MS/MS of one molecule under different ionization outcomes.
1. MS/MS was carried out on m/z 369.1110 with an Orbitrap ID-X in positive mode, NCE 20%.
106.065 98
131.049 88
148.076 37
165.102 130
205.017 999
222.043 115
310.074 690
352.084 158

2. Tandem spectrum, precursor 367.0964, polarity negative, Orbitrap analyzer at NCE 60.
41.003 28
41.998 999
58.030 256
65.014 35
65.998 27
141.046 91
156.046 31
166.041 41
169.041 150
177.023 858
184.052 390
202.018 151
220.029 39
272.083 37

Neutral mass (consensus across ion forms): 368.1037 from 369.1110 as [M+H]+; 368.1037 from 367.0964 as [M-H]-
What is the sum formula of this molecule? C19H17ClN4O2. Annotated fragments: from the [M-H]- precursor, 202.018 C10H5ClN3-, 184.052 C10H6N3O-, 177.023 C9H6ClN2-, 58.030 C2H4NO-, 41.998 CNO-. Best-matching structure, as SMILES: NC(=O)CC(NC(=O)c1cn[nH]c1-c1ccccc1Cl)c1ccccc1.
